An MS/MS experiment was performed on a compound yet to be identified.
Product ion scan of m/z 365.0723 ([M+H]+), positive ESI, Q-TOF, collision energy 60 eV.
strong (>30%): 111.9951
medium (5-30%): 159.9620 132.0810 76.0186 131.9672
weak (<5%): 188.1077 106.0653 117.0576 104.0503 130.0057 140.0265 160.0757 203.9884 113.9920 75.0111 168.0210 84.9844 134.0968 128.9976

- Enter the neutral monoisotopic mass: 364.0648
- Formula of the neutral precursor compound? C17H17ClN2O3S
- Which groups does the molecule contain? amide, benzene ring, pyridine, aryl chloride
- Structure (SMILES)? CC(C(=O)N1CCCc2ccccc21)S(=O)(=O)c1ncccc1Cl
- Annotated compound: 2-[(3-chloropyridin-2-yl)sulfonyl]-1-(1,2,3,4-tetrahydroquinolin-1-yl)propan-1-one
